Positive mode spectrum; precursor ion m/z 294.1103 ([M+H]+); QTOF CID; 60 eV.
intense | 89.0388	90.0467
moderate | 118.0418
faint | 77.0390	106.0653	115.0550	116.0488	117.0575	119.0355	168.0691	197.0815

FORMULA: C14H11N7O
NAME: 5-amino-1-{4-[(1H-1,2,4-triazol-1-yl)methyl]benzoyl}-1H-pyrazole-4-carbonitrile
SMILES: N#Cc1cnn(C(=O)c2ccc(Cn3cncn3)cc2)c1N
